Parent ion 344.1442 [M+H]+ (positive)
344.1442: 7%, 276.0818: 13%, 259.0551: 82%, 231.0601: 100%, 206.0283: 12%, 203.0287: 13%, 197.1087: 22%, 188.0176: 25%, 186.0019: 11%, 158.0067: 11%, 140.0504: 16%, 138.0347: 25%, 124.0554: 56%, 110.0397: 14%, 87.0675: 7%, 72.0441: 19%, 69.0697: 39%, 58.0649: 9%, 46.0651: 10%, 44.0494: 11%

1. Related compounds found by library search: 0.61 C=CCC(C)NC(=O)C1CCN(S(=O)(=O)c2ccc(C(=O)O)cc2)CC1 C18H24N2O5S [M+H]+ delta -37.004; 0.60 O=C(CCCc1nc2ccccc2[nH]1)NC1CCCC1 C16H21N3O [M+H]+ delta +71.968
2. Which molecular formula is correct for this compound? C15H22FN3O3S
3. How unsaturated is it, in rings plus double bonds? 6
4. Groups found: amide; aniline nitrogen; sulfonamide; benzene ring; aryl fluoride
5. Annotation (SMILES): CC1CC(NS(=O)(=O)c2cc(F)ccc2NCC(=O)N(C)C)C1
6. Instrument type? Orbitrap ID-X
7. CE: stepped or merged NCE 20/30/60
